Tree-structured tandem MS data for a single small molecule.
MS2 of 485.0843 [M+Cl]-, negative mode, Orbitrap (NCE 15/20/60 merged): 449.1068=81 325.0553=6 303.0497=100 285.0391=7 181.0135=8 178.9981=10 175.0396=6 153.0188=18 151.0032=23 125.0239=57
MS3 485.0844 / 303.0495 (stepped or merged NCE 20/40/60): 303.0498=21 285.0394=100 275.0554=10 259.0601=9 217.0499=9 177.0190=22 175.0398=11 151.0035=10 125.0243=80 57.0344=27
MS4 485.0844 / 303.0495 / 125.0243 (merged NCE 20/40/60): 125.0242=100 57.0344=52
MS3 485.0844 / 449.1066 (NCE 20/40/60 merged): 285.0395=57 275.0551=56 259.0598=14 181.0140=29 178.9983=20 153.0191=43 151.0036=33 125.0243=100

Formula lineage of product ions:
C21H22ClO11-, minus ClH gives C21H21O11-
FORMULA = C21H22O11
CLASS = Flavonoids / Flavonoid glycosides
NP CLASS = Shikimates and Phenylpropanoids > Flavonoids
NAME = Taxifolin 7-O-rhamnoside
SMILES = CC1OC(Oc2cc(O)c3c(c2)OC(c2ccc(O)c(O)c2)C(O)C3=O)C(O)C(O)C1O
REPORTED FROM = Hypericum japonicum
